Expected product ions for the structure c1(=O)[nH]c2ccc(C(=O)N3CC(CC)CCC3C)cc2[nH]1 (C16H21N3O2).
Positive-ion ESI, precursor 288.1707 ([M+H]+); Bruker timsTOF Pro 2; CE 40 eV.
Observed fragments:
161.0356=100%; 133.0406=34%; 105.0454=6%; 128.1439=3%; 135.0562=3%
CCS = 170.9
